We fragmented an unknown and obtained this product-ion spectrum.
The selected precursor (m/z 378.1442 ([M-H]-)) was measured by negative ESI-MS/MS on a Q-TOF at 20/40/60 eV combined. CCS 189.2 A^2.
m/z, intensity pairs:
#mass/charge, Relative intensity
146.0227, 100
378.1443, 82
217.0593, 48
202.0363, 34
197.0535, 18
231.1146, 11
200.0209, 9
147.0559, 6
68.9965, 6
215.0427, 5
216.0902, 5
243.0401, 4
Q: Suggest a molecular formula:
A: C19H20F3N3O2
Q: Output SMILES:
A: Cc1cc(C)c(NC(=O)CN(C)C(=O)c2ccc(C(F)(F)F)nc2)c(C)c1
Q: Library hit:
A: 2-{N-methyl-1-[6-(trifluoromethyl)pyridin-3-yl]formamido}-N-(2,4,6-trimethylphenyl)acetamide
